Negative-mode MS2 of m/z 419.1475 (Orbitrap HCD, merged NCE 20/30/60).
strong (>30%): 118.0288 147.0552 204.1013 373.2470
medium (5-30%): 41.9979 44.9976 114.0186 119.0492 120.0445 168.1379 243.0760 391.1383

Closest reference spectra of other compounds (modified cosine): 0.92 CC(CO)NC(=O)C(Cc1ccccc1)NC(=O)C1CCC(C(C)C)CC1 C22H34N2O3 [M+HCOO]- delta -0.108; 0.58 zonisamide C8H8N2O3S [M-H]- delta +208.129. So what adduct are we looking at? [M-H]-. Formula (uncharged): C21H20N6O4. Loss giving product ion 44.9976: C20H18N6O2. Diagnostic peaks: 41.9979 = cyanate. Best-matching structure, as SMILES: Cn1nnc(-c2ccc(OCC(=O)NC(Cc3c[nH]c4ccccc34)C(=O)O)cc2)n1.
